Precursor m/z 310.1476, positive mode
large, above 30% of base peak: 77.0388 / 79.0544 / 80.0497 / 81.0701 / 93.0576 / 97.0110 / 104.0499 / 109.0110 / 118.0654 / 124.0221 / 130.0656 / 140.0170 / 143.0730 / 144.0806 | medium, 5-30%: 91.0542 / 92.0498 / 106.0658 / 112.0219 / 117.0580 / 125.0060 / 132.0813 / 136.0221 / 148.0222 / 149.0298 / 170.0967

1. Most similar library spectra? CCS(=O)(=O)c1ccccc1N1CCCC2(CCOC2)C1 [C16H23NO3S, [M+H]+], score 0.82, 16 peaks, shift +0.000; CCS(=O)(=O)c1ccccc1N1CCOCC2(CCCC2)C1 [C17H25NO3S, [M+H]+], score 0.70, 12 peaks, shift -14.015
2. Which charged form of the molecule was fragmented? [M+H]+
3. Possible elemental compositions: C16H23NO3S (+1.5 ppm), C9H17F6N5 (+4.9 ppm), C13H21F2NO5 (+5.0 ppm), C9H20FN7O2S (+6.5 ppm); 26 CHNOPSFCl formulas within 10 ppm
4. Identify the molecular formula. C16H23NO3S
5. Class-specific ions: 77.0388 = phenyl
6. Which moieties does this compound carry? sulfone, aniline nitrogen, benzene ring, morpholine
7. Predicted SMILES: CCS(=O)(=O)c1ccccc1N1CCOC2(CCCC2)C1
8. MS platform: Bruker timsTOF Pro 2
9. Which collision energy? 60 eV
10. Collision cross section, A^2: 166.7
